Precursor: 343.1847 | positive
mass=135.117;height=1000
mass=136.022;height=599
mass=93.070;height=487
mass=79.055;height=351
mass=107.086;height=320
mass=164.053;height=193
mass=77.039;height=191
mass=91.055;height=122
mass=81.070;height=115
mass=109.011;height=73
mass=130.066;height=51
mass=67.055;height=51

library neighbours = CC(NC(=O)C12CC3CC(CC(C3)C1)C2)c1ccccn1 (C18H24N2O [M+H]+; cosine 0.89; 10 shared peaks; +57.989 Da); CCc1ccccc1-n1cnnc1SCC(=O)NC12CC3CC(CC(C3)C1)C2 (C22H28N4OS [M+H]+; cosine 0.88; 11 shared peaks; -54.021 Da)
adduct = [M+H]+
neutral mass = 342.1766
formula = C20H26N2OS
precursor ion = C20H27N2OS+
fragments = 136.022 C7H6NS+; 135.117 C10H15+; 107.086 C8H11+; 93.070 C7H9+; 79.055 C6H7+
smiles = C1C2CC3CC1CC(NC(=O)CN1CCSc4ccccc41)(C2)C3
instrument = Bruker timsTOF Pro 2
collision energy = 60 eV
ccs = 189.3
